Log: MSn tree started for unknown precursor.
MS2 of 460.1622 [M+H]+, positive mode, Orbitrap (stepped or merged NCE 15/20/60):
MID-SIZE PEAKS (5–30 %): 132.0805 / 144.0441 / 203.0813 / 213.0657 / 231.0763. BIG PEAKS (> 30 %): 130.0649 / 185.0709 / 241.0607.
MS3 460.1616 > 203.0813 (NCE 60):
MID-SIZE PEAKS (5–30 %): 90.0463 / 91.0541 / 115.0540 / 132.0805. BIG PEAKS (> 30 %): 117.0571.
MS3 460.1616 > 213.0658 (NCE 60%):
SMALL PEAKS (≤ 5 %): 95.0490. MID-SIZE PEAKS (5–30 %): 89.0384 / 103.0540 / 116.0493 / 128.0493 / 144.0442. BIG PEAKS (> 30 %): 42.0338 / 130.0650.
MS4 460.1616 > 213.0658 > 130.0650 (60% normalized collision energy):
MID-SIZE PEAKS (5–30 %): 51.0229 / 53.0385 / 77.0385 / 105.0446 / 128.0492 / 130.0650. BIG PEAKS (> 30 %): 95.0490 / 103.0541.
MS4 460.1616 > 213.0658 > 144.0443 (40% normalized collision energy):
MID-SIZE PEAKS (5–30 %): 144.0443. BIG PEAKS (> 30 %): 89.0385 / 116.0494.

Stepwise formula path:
C24H22N5O5+ -(C13H11N3O3)-> C11H11N2O2+
C24H22N5O5+ -(C12H13N3O3)-> C12H9N2O2+ -(C3HNO2)-> C9H8N+
C24H22N5O5+ -(C12H13N3O3)-> C12H9N2O2+ -(C3H3NO)-> C9H6NO+
formula: C24H21N5O5
smiles: C(=O)(CN1C(=O)Cn2c(cc3ccccc32)C1=O)NCc1cccc(C2(C)NC(=O)NC2=O)c1
